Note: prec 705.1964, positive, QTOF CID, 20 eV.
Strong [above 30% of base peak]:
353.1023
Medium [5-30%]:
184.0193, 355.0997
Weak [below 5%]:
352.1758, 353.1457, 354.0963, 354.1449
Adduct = [2M+H]+
Formula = C15H17ClN4O4
